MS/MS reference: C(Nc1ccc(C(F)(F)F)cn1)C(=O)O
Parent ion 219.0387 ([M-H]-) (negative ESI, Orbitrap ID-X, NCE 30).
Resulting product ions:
strong (>30%): 68.995 [CF3-] 155.042 [C7H5F2N2-] 175.048 [C7H6F3N2-]
medium (5-30%): 128.031 [C6H4F2N-] 143.042 [C6H5F2N2-] 146.022 [C6H3F3N-]
weak (<5%): 135.036 [C7H4FN2-] 219.038 [C8H6F3N2O2-]
